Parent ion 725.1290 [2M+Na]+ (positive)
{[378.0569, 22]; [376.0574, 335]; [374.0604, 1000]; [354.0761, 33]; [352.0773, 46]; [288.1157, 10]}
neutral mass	351.0696
formula	C17H18ClNO3S
rdbe	9
instrument	Bruker timsTOF Pro 2
collision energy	20 eV
ccs	255.5
